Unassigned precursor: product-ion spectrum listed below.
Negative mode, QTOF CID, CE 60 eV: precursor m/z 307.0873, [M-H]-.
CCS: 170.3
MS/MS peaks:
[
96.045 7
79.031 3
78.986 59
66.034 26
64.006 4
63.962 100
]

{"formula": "C13H16N4O3S", "smiles": "Cn1ncc(C(=O)NC2CCS(=O)(=O)C2)c1-n1cccc1"}
